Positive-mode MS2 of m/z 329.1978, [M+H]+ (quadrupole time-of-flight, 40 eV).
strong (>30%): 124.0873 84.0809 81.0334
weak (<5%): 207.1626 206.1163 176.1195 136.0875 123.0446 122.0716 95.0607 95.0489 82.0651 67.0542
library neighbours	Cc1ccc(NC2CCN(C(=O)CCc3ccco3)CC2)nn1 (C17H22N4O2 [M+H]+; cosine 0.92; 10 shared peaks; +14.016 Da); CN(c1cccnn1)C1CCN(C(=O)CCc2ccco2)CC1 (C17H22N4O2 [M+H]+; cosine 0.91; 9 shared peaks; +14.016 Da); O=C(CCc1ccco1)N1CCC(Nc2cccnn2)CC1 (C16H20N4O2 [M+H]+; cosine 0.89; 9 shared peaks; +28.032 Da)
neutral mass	328.1899
formula	C18H24N4O2
precursor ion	C18H25N4O2+
fragments	136.0875 C7H10N3+, 124.0873 C6H10N3+, 122.0716 C6H8N3+, 95.0607 C5H7N2+, 95.0489 C6H7O+, 84.0809 C5H10N+, 82.0651 C5H8N+, 81.0334 C5H5O+
smiles	CN(c1ccc(C)nn1)C1CCN(C(=O)CCc2ccco2)CC1
